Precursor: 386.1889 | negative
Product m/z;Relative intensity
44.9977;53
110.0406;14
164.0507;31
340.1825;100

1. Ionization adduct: [M+HCOO]-
2. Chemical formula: C20H24FN3O
3. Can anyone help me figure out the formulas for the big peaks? 340.1825 C20H23FN3O-; 110.0406 C6H5FN-
4. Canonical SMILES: Cc1ccccc1N1CCN(CCC(=O)Nc2ccc(F)cc2)CC1
5. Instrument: Orbitrap ID-X
6. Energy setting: stepped or merged NCE 15/20/60
